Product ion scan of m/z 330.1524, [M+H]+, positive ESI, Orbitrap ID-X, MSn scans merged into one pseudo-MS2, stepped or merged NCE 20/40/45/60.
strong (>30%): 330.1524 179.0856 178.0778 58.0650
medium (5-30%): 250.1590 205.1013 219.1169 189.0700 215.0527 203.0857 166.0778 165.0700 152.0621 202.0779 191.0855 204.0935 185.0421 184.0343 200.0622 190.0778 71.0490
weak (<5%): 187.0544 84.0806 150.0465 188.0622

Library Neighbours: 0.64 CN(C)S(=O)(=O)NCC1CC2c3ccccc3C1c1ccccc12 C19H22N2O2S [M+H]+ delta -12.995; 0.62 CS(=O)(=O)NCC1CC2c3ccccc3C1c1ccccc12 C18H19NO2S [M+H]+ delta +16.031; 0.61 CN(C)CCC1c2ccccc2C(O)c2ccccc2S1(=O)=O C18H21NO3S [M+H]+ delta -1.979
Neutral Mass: 329.1449
Formula: C19H23NO2S
Fragments: 179.0856 C14H11+; 178.0778 C14H10+; 58.0650 C3H8N+
Rdbe: 9
Smiles: CN(C)CCCC1c2ccccc2-c2ccccc2CS1(=O)=O
